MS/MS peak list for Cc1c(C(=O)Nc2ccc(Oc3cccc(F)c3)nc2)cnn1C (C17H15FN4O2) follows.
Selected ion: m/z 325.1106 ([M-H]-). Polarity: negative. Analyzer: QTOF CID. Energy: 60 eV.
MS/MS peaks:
strong [> 30 %] | 95.061 / 108.033 / 111.025 / 135.019
medium [5–30 %] | 91.031 / 172.052 / 214.049 / 229.074
CCS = 184.6
